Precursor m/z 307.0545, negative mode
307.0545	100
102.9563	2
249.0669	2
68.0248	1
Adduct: [M-H]-
Candidate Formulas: C17H12N2O2S (-0.6 ppm), C17H9F5 (-2.2 ppm), C12H12F4N2OS (+3.7 ppm), C11H14ClF5O2 (+5.0 ppm); 35 CHNOPSFCl formulas within 5 ppm
Formula: C17H12N2O2S
Smiles: O=C(Nc1nccs1)c1ccc(C(=O)c2ccccc2)cc1
Instrument: Orbitrap ID-X
Collision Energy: NCE 20%
